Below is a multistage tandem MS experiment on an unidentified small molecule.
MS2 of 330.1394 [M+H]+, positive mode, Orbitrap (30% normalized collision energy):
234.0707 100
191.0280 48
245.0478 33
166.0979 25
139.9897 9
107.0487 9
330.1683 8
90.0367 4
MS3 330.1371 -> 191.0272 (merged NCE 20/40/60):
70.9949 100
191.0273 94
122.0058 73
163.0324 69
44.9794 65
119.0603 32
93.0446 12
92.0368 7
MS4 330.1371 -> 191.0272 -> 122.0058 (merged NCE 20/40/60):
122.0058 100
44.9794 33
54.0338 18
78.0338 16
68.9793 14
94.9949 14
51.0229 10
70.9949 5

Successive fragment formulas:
C16H20N5OS+ -(C7H13N3)-> C9H7N2OS+
1. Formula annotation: C16H19N5OS
2. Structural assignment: Cc1cc(C)n(CCNC(=O)c2nc(-n3cccc3)sc2C)n1
